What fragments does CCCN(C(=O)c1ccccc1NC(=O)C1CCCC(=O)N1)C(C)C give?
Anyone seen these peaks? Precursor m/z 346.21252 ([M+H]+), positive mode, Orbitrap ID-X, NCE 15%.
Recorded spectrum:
strong (>30%): 102.12731 [C6H16N+] 245.09219 [C13H13N2O3+]
medium (5-30%): 98.05969 [C5H8NO+]
weak (<5%): 221.16492 [C13H21N2O+] 346.21283 [C19H28N3O3+]
